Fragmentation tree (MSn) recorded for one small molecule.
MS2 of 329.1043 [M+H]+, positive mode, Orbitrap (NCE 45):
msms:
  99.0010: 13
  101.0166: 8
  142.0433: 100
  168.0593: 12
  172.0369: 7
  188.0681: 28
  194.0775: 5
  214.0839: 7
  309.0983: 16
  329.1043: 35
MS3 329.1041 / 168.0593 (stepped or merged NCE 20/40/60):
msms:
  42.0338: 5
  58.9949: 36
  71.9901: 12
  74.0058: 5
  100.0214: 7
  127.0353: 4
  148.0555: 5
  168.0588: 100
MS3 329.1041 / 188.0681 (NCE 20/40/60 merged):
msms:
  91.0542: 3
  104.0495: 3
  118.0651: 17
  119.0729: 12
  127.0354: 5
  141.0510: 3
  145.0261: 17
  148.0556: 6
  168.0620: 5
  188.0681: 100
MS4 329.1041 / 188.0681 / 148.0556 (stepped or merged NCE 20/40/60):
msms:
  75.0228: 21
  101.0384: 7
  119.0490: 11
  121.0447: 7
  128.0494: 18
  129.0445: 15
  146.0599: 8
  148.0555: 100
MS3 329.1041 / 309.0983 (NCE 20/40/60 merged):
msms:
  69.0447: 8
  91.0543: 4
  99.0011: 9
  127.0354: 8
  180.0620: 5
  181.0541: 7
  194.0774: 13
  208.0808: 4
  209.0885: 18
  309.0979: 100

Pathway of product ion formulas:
C14H16F3N4S+, minus C7H6F3N gives C7H10N3S+
C14H16F3N4S+, minus C5H7N3S gives C9H9F3N+, minus F2H2 gives C9H7FN+
C14H16F3N4S+, minus FH gives C14H15F2N4S+
{"formula": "C14H15F3N4S", "smiles": "Cc1nnc(N2CCN(c3cccc(C(F)(F)F)c3)CC2)s1"}
